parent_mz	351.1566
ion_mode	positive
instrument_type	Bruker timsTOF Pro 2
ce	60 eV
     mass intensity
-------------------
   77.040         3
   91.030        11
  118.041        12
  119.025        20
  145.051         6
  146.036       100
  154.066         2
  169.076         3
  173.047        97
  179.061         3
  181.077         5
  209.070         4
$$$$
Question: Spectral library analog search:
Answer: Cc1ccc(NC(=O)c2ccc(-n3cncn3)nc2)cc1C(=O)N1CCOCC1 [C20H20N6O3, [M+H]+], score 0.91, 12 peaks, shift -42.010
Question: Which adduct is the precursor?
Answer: [M+H]+
Question: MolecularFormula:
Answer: C18H18N6O2
Question: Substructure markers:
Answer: 77.040 = phenyl
Question: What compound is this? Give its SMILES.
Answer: CCNC(=O)c1ccc(C)c(NC(=O)c2ccc(-n3cncn3)nc2)c1
Question: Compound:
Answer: N-[5-(ethylcarbamoyl)-2-methylphenyl]-6-(1H-1,2,4-triazol-1-yl)pyridine-3-carboxamide
